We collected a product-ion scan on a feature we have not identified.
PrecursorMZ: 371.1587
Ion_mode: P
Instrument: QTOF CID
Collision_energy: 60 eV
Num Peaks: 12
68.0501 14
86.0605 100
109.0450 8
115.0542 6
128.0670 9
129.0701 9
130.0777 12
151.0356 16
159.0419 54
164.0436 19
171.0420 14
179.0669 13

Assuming [M+H]+, what neutral mass results? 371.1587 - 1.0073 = 370.1514 Da.
Mass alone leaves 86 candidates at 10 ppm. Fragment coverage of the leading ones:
C13H19FN8O4 +0.3 ppm, 100%
C18H21F3N2O3 +2.7 ppm, 100%
C14H20F2N8S +3.9 ppm, 100%
C16H18F4N6 -4.0 ppm, 100%
C16H18F4N6 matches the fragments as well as C18H21F3N2O3; still, the formula is C18H21F3N2O3 (+2.7 ppm, RDBE 8).
Key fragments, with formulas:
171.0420 C9H6F3+, loss of C9H16N2O3
164.0436 C10H6F2+, loss of C8H16FN2O3
159.0419 C8H6F3+, loss of C10H16N2O3
151.0356 C9H5F2+, loss of C9H17FN2O3
86.0605 C4H8NO+, loss of C14H14F3NO2
Observed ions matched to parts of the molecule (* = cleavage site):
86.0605 *C1CC(O)CN1*
These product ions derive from CC(=O)N1CC(O)CC1C(=O)NC1(c2cccc(C(F)(F)F)c2)CCC1, molecular formula C18H21F3N2O3.
